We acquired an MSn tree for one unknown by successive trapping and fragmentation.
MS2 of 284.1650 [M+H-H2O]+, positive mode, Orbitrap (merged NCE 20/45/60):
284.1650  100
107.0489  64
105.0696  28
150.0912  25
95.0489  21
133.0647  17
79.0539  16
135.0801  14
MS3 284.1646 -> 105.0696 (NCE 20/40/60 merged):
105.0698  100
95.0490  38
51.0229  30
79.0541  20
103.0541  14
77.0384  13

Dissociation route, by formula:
C18H22NO2+ -(C10H13NO2)-> C8H9+
FORMULA: C18H23NO3
SMILES: C(O)(c1ccc(O)cc1)C(C)NC(C)COc1ccccc1
NAME: isoxsuprine
